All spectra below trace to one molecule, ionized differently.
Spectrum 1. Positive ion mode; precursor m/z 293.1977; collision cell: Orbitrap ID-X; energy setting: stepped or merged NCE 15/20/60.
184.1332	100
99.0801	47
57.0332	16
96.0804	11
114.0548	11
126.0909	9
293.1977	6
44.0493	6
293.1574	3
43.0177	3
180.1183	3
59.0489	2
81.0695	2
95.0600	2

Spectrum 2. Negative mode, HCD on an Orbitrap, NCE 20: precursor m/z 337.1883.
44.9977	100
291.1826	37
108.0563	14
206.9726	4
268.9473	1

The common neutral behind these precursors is 292.1904 from 293.1977 as [M+H]+; 292.1901 from 337.1883 as [M+HCOO]-.
Q: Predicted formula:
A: C15H24N4O2
Q: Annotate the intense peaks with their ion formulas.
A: from the [M+H]+ precursor, 184.1332 C10H18NO2+, 114.0548 C5H8NO2+, 99.0801 C6H11O+, 96.0804 C6H10N+, 57.0332 C3H5O+
Q: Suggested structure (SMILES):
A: CC(Cn1cc(C2CC2)nn1)NC(=O)C1(C)CCCOC1
